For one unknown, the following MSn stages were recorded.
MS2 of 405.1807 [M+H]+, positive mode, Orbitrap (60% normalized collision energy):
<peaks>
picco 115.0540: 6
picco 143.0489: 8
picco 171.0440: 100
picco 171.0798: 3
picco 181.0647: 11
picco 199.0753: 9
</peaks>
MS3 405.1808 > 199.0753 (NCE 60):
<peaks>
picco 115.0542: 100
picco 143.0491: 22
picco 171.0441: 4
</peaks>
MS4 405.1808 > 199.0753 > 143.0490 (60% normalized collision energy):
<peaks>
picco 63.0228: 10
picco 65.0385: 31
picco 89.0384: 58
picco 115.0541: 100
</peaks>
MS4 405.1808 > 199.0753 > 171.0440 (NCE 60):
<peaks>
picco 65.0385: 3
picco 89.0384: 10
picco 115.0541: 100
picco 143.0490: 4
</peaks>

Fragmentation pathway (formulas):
C24H25N2O4+ -(C11H14N2O2)-> C13H11O2+ -(C3H4O)-> C10H7O+
C24H25N2O4+ -(C11H14N2O2)-> C13H11O2+ -(C2H4)-> C11H7O2+
Q: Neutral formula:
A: C24H24N2O4
Q: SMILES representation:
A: CCOc1ccc2ccccc2c1C(=O)Nc1ccc(N2CCCC2=O)c(OC)c1
